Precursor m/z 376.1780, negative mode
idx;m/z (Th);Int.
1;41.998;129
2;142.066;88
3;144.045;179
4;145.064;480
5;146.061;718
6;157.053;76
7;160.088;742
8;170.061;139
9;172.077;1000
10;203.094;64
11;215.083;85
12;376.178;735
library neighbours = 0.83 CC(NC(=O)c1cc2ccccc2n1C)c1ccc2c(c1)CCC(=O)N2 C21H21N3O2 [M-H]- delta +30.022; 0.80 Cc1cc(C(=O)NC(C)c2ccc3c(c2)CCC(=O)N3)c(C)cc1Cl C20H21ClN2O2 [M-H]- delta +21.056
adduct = [M-H]-
candidate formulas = C21H23N5O2 (+0.3 ppm), C10H28FN7O5S (-1.0 ppm), C18H27ClF3N3 (+1.9 ppm), C13H27N7O4S (+2.0 ppm), C10H26ClF2N9O2 (-3.5 ppm); 31 CHNOPSFCl formulas within 5 ppm
formula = C21H23N5O2
precursor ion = C21H22N5O2-
diagnostic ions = 41.998 = cyanate
smiles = Cc1nc2c(cc1C(=O)NC(C)c1ccc3c(c1)CCC(=O)N3)c(C)nn2C
instrument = Orbitrap ID-X, MSn scans merged into one pseudo-MS2
collision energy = merged NCE 20/30/40/60
